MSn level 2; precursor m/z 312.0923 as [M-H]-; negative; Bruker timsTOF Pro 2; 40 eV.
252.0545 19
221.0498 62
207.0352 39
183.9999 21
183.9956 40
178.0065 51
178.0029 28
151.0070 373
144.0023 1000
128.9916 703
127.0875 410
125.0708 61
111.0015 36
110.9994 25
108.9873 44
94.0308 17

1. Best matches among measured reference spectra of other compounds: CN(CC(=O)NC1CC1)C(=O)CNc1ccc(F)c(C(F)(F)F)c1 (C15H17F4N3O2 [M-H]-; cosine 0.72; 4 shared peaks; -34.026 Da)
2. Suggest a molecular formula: C14H17ClFN3O2
3. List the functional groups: amide, aniline nitrogen, benzene ring, aryl fluoride, aryl chloride
4. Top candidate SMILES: CN(CC(=O)NC1CC1)C(=O)CNc1ccc(Cl)cc1F
